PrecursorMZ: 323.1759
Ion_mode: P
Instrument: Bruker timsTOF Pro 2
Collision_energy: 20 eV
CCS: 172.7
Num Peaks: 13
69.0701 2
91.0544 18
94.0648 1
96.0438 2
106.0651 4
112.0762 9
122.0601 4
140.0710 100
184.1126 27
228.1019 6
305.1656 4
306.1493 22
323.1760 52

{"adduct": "[M+H]+", "formula": "C20H22N2O2", "groups": "amide; lactam; benzene ring", "smiles": "CC1CC(C(=O)Nc2ccccc2Cc2ccccc2)CC(=O)N1"}
